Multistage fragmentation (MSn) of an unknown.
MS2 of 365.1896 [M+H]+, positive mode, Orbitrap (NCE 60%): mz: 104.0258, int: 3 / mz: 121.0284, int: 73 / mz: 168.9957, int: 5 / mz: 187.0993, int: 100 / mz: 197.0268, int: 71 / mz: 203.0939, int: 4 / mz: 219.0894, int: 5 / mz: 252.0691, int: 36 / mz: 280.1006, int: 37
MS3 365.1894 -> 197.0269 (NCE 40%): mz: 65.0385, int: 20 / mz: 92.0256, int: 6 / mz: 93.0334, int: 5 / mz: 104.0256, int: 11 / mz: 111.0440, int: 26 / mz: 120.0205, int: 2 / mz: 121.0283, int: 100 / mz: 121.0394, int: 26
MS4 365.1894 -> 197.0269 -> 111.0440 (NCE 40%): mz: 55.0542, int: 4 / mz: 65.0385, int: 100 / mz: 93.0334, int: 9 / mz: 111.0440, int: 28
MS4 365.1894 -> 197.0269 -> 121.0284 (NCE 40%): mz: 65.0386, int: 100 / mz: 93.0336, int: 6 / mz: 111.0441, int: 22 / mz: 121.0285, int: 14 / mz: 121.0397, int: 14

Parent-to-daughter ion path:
C19H29N2O3S+ -(C10H20N2)-> C9H9O3S+
Deduce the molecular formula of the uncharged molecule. C19H28N2O3S
Identify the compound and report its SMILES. CCS(=O)(=O)c1ccc(C(=O)N2CCCC2CN2CCCCC2)cc1
